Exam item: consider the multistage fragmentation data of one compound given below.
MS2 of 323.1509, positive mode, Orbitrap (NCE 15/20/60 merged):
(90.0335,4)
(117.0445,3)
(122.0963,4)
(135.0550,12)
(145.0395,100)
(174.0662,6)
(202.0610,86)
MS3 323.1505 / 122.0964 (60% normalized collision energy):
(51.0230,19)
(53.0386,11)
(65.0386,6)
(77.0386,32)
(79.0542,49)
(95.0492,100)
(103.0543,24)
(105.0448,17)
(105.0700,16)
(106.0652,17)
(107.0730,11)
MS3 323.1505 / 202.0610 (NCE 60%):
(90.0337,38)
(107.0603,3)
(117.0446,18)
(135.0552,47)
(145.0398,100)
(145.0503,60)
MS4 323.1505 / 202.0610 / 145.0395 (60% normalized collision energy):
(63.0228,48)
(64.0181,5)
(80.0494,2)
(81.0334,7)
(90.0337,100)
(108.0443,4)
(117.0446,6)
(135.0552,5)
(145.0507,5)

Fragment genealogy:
C18H19N4O2+, minus C10H7N3O2 gives C8H12N+
C18H19N4O2+, minus C8H11N gives C10H8N3O2+, minus C2H3NO gives C8H5N2O+
Q: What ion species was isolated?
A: [M+H]+
Q: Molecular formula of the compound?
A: C18H18N4O2
Q: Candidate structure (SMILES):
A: Cc1cccc(C)c1NC(=O)CNC(=O)c1ccc2[nH]ncc2c1
Q: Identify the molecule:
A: N-(2,6-dimethylphenyl)-2-[(1H-indazol-5-yl)formamido]acetamide
